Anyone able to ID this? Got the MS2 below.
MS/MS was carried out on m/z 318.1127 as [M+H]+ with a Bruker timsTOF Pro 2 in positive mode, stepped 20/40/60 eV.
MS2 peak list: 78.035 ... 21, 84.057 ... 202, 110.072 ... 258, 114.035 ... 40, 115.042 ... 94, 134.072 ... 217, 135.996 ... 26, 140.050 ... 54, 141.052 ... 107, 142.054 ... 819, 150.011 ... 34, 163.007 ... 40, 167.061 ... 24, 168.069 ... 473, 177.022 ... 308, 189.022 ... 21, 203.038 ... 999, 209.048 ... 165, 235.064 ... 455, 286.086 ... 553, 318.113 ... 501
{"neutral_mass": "317.1043", "precursor_ion": "C15H17ClN5O+", "fragments": "286.086 C14H13ClN5+, 235.064 C12H12ClN2O+, 203.038 C11H8ClN2+", "neutral_losses": "CH4O (methanol) to 286.086", "formula": "C15H16ClN5O", "rdbe": "10", "groups": "methoxy; aniline nitrogen; nitrile; benzene ring; pyrrolidine; aryl chloride", "smiles": "COC1CC(c2nc(C)n[nH]2)N(c2ccc(C#N)c(Cl)c2)C1"}
